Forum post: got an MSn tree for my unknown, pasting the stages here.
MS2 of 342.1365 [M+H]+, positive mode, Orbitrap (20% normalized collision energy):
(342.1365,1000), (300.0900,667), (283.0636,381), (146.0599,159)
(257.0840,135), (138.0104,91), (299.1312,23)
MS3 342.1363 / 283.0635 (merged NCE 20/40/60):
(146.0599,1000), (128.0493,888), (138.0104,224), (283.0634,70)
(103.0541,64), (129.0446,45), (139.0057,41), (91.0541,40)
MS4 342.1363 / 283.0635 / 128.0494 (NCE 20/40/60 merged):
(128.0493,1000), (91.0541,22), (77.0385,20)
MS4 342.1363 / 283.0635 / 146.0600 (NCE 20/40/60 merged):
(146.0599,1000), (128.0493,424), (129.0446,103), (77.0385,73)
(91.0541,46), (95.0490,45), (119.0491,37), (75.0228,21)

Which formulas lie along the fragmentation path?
C19H21ClN3O+, minus C3H9N gives C16H12ClN2O+, minus C7H6ClNO gives C9H6N+
C19H21ClN3O+, minus C3H9N gives C16H12ClN2O+, minus C7H4ClN gives C9H8NO+
{"formula": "C19H20ClN3O", "smiles": "CC(C)NC(=O)N1CC(c2ccccc2)C(c2ccc(Cl)cc2)=N1", "name": "3-(4-chlorophenyl)-N-isopropyl-4-phenyl-4,5-dihydro-1H-pyrazole-1-carboxamide"}
